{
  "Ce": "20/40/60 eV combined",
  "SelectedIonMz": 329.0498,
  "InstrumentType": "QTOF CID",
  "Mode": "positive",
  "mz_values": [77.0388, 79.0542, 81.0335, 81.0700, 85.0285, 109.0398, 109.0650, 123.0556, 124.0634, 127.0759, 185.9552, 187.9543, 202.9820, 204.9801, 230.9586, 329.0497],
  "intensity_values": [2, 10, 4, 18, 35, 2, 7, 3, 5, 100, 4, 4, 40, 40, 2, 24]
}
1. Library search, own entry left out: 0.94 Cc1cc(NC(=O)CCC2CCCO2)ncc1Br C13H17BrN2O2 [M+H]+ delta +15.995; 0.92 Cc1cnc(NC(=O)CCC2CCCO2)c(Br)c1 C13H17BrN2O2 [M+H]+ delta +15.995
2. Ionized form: [M+H]+
3. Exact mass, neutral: 328.0423
4. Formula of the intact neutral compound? C13H17BrN2O3
5. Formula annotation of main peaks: 202.9820 C6H8BrN2O+; 127.0759 C7H11O2+; 85.0285 C4H5O2+
6. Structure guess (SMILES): COc1cc(NC(=O)CCC2CCCO2)ncc1Br
